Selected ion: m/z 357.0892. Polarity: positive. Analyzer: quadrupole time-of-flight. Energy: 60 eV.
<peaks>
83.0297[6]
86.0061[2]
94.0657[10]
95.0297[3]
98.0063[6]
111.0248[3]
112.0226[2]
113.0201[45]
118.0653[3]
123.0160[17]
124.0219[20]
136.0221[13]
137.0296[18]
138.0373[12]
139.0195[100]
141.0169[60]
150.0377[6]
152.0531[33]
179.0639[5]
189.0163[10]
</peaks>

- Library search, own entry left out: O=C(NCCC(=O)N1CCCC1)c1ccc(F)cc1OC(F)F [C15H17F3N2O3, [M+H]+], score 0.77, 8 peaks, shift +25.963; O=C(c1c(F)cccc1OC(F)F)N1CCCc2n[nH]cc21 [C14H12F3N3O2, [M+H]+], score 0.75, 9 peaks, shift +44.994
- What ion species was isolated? [M+H]+
- Formula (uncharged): C16H15F3N2O2S
- Fragment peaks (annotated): 189.0163 C8H4F3O2+, 152.0531 C8H10NS+, 139.0195 C7H4FO2+, 138.0373 C7H8NS+, 137.0296 C7H7NS+, 136.0221 C7H6NS+, 124.0219 C6H6NS+, 113.0201 C6H3F2+
- SMILES: O=C(c1c(F)cccc1OC(F)F)N1CCC(c2nccs2)CC1
- Which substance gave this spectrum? 1-[2-(difluoromethoxy)-6-fluorobenzoyl]-4-(1,3-thiazol-2-yl)piperidine
